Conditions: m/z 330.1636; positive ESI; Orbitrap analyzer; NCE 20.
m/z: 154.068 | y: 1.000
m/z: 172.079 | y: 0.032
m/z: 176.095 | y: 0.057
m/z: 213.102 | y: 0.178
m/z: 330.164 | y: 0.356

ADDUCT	[M+H]+
NEUTRAL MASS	329.1562
FORMULA	C18H23N3OS
SMILES	CC(C)(C)c1nc(CNc2ccc3c(c2)CCCC(=O)N3)cs1
